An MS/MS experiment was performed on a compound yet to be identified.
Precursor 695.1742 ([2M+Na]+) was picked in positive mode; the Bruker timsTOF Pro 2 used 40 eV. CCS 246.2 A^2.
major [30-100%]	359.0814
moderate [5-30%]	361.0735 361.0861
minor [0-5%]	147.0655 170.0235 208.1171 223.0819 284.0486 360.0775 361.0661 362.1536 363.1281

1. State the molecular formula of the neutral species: C19H16N2O2S
2. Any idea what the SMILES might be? c12ccccc1SCCC2NC(=O)c1cc2ccccc2c(=O)[nH]1
